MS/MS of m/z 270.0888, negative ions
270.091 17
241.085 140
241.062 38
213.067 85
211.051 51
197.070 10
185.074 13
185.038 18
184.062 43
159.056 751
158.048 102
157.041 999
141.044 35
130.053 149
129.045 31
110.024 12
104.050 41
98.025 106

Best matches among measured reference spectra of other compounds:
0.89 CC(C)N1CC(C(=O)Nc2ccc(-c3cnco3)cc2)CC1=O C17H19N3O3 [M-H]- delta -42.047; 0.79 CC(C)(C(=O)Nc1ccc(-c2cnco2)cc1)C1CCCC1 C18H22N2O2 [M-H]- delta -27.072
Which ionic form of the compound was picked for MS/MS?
[M-H]-
Candidate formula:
C14H13N3O3
RDBE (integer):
10
Give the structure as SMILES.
O=C1CC(C(=O)Nc2ccc(-c3cnco3)cc2)CN1
Which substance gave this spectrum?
N-[4-(1,3-oxazol-5-yl)phenyl]-5-oxopyrrolidine-3-carboxamide
Which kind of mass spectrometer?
Bruker timsTOF Pro 2
Collision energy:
40 eV
